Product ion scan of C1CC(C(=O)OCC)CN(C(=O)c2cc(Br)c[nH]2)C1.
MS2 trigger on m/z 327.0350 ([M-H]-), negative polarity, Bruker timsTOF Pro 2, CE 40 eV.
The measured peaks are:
78.9195; 48 / 110.0617; 17 / 143.9454; 100 / 168.9399; 27 / 186.9512; 95
212.9667; 3 / 281.0019; 3
